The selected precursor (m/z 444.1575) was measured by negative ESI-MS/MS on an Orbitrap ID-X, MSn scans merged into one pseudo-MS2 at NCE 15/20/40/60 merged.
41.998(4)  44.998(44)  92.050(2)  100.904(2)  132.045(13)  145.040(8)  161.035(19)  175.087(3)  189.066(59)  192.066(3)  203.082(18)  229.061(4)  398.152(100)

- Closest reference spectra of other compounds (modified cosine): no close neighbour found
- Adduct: [M+HCOO]-
- Candidate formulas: C14H30N3O6PS (0.0 ppm), C21H22FN3O4 (-0.3 ppm), C14H22FN9O2S (-2.1 ppm), C13H27Cl2F4N5 (+3.3 ppm); 60 CHNOPSFCl formulas within 5 ppm
- Neutral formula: C21H22FN3O4
- Which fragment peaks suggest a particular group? 41.998 = cyanate
- Hydrogen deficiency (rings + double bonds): 12
- Structure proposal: CCn1c(=O)c2ccccc2n(CC(=O)NC(C)c2cc(F)ccc2OC)c1=O
